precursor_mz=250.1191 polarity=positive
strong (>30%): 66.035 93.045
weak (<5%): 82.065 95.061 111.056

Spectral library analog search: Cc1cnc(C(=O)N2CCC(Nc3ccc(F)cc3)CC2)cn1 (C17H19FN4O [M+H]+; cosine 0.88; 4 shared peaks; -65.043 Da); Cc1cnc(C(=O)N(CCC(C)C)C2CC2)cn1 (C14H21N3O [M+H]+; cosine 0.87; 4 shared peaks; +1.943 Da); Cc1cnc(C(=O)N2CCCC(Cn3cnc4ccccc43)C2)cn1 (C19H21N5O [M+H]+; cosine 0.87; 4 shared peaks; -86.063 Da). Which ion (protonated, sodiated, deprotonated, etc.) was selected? [M+H]+. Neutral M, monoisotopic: 249.1113. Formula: C12H15N3O3. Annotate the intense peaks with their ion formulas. 93.045 C5H5N2+, 66.035 C4H4N+. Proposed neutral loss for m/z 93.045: C7H11NO3. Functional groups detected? carboxylic acid, amide, piperidine. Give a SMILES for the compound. c1nc(C)cnc1C(=O)N1CCCC(C(=O)O)C1. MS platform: Bruker timsTOF Pro 2. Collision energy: 60 eV. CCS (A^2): 152.8.
